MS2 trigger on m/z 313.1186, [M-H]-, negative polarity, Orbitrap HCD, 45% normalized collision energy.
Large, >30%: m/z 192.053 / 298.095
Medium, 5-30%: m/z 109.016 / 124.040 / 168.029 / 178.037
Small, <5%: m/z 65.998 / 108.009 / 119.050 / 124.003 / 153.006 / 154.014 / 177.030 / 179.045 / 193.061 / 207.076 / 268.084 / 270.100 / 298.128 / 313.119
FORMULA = C17H18N2O4
SMILES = c1(C(=O)N2CCOC(c3ccccc3)C2)cc(=O)c(OC)c[nH]1
